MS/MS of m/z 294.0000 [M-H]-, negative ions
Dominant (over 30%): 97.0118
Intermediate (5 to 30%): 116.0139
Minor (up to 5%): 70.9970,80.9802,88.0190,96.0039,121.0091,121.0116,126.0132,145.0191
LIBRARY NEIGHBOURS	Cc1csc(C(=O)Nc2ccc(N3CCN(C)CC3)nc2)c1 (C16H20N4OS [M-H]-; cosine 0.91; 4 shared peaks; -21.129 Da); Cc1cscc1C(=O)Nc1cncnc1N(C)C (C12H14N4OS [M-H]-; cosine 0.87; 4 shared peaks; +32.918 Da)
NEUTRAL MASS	295.0070
CANDIDATE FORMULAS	C13H10ClNO3S (+1.0 ppm), C14H5F4NS (-2.1 ppm), C13H8Cl2FN3 (-2.2 ppm); 61 CHNOPSFCl formulas within 10 ppm
FORMULA	C13H10ClNO3S
PRECURSOR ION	C13H9ClNO3S-
FRAGMENTS	116.0139 C7H2NO-; 97.0118 C5H5S-
SMILES	Cc1cscc1C(=O)Nc1ccc(C(=O)O)c(Cl)c1
INSTRUMENT	Bruker timsTOF Pro 2
COLLISION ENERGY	60 eV
CCS	163.3
